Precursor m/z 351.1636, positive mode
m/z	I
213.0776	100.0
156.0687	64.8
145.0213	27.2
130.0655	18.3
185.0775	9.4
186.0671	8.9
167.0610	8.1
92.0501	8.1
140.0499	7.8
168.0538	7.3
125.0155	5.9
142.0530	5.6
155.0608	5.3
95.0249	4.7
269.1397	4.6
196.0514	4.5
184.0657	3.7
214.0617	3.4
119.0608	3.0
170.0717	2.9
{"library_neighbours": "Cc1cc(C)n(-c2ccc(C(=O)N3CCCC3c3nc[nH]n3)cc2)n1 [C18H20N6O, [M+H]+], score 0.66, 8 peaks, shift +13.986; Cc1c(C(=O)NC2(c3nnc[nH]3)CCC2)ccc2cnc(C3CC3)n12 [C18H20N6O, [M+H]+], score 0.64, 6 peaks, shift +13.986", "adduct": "[M+H]+", "neutral_mass": "350.1554", "formula": "C17H20F2N4O2", "fragments": "269.1397 C15H17N4O+; 213.0776 C11H9N4O+; 167.0610 C8H8FN2O+; 145.0213 C5H3F2N2O+", "smiles": "N(C(C)=O)c1cccc(NC(=O)c2nn(CC(C)C)cc2C(F)F)c1", "instrument": "Bruker timsTOF Pro 2", "collision_energy": "60 eV", "ccs": "184.8"}
